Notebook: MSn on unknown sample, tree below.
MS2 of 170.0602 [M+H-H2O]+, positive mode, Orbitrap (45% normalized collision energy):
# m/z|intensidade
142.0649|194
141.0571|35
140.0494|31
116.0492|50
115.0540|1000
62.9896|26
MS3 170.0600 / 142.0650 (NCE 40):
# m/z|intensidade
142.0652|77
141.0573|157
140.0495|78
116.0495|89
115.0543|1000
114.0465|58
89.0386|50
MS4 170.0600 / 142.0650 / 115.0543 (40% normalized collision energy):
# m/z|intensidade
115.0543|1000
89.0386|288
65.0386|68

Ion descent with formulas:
C11H8NO+, minus CO gives C10H8N+, minus CHN gives C9H7+
- Identify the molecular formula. C11H9NO2
- Top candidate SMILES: Cc1ccc2cccc(C(=O)O)c2n1
- Proposed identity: 2-methylquinoline-8-carboxylic Acid
